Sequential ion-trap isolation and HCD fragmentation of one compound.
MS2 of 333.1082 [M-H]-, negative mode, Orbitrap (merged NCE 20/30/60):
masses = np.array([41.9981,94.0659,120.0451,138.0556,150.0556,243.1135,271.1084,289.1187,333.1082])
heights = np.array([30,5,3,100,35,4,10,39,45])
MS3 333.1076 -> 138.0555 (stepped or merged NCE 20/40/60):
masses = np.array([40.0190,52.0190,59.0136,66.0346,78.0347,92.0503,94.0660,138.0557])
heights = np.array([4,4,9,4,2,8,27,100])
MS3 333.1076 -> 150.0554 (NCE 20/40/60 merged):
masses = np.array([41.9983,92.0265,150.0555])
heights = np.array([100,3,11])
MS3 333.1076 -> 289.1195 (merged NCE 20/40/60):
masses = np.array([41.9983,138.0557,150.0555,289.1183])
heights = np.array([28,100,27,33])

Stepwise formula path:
C16H17N2O6- -(C9H9NO4)-> C7H8NO2-
C16H17N2O6- -(C8H9NO4)-> C8H8NO2-
C16H17N2O6- -(CO2)-> C15H17N2O4-
- Formula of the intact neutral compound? C16H18N2O6
- Class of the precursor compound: Carboxylic acids and derivatives / Amino acids, peptides, and analogues
- Best-matching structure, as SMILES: COc1cccc(C(=O)NC2CC(N)(C(=O)O)C3C(C(=O)O)C23)c1
